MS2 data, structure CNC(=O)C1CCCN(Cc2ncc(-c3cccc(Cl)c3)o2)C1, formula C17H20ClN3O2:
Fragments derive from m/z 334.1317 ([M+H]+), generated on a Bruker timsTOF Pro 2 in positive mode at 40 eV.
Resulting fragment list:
abundant, > 30 %:
112.077 [C6H10NO+],155.118 [C8H15N2O+]
less abundant, 5–30 %:
137.016,192.022 [C10H7ClNO+]
low abundance, ≤ 5 %:
84.082 [C5H10N+],96.081 [C6H10N+],124.076 [C7H10NO+]
